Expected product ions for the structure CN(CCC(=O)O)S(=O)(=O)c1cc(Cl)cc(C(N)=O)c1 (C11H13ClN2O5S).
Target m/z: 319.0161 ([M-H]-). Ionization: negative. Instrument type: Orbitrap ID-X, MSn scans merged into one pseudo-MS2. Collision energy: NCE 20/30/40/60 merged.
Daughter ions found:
41.9983/58.6 "CNO-";63.9624/7.5 "O2S-";64.9701/10.0 "HO2S-";93.9968/5.4 "CH4NO2S-";140.0273/24.1;183.0329/2.4;203.9890/76.0 "C7H7ClNO2S-";246.9944/100.0 "C8H8ClN2O3S-";319.0157/36.9 "C11H12ClN2O5S-"
